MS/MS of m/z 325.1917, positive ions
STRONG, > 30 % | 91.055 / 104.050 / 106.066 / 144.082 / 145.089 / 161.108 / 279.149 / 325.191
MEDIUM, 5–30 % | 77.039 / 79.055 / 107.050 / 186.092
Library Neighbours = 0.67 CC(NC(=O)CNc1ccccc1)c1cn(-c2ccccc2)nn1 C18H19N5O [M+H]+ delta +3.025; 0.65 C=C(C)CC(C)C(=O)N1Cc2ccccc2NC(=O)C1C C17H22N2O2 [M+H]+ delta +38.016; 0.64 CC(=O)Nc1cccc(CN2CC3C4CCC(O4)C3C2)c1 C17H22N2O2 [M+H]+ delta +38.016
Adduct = [M+H]+
Candidate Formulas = C20H24N2O2 (+2.0 ppm), C15H24F4N2O (+6.0 ppm), C14H29ClN2O4 (+8.8 ppm); 27 CHNOPSFCl formulas within 10 ppm
Formula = C20H24N2O2
Precursor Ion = C20H25N2O2+
Neutral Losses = C2H6O (ethanol) to 279.149
Groups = amide, aniline nitrogen, benzene ring, pyrrolidine
Smiles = CCOC(C(=O)NC1CCN(c2ccccc2)C1)c1ccccc1
Instrument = Bruker timsTOF Pro 2
Collision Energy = 20/40/60 eV combined
Ccs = 181.6
